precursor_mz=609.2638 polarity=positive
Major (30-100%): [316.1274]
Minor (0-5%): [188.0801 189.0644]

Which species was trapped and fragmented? [2M+Na]+. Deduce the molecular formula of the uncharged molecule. C14H19N3O4. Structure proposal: Cn1nc(C(=O)NC2(CC(=O)O)CCOC2)cc1C1CC1. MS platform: Bruker timsTOF Pro 2. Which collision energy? stepped 20/40/60 eV. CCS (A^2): 246.5.
